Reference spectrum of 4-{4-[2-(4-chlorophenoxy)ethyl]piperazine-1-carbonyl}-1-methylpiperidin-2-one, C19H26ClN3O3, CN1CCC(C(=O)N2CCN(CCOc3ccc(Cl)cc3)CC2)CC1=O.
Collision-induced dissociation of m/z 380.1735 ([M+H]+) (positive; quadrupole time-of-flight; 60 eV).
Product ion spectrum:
STRONG: 84.0814, 85.0766, 94.0658, 112.0763, 140.0717, 156.1025, 197.1288
MEDIUM: 82.0659, 96.0446, 122.0601, 125.1081, 169.0975
CCS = 188.3
